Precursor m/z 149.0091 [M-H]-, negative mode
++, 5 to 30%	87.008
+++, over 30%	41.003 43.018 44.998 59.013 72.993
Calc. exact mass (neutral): 150.0164
Formula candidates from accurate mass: C4H6O6 (-0.4 ppm)
What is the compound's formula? C4H6O6
Annotate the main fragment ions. 87.008 C3H3O3-; 72.993 C2HO3-; 59.013 C2H3O2-; 44.998 CHO2-; 43.018 C2H3O-; 41.003 C2HO-
If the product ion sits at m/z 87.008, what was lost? CH2O3
Which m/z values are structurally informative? 59.013 = acetate or sugar cross-ring ion
What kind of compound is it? Organooxygen compounds / Carbohydrates and carbohydrate conjugates
Origin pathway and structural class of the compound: Fatty acids / Fatty Acids and Conjugates / Hydroxy fatty acids
Substructure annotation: carboxylic acid; alcohol
Structure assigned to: Tartaric acid
Any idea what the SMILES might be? C(=O)(O)C(O)C(O)C(=O)O
Source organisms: Punica granatum, Vitis vinifera, Tamarindus indica, among others
MS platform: Orbitrap ID-X
Energy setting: NCE 60
